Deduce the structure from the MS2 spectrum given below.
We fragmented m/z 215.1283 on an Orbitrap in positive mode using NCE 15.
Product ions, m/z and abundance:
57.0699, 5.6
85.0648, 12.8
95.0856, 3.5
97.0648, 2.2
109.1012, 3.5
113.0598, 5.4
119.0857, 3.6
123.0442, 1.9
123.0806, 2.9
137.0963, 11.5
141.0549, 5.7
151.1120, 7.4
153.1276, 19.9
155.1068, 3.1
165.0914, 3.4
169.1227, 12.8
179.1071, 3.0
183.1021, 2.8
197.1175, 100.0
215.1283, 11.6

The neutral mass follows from [M+H]+ as 215.1283 - 1.0073 = 214.1210 Da.
Q: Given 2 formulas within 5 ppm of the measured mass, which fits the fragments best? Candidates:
C11H18O4 +2.4 ppm, 94%
C12H14N4 -3.8 ppm, 8%
Second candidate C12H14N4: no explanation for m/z 197.1175. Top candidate C11H18O4: C11H17O3+.
The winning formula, C11H18O4, shows a +2.4 ppm deviation and RDBE 3.
Assign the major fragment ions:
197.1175 C11H17O3+, loss of water (H2O)
169.1227 C10H17O2+, loss of formic acid (or H2O + CO) (CH2O2)
153.1276 C10H17O+, loss of CH2O3
151.1120 C10H15O+, loss of CH4O3
141.0549 C7H9O3+, loss of C4H10O
137.0963 C9H13O+, loss of C2H6O3
85.0648 C5H9O+, loss of C6H10O3
Substructure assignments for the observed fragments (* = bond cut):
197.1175 *C(CCCC)C1CC(OC)=CC(=O)O1
169.1227 *C=C(CC(*)C(O)CCCC)OC
85.0648 *C(O)CCCC
What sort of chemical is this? Pyrans / Pyranones and derivatives
Which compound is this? Pestalotin, C11H18O4, SMILES O=C1C=C(OC)CC(C(O)CCCC)O1.
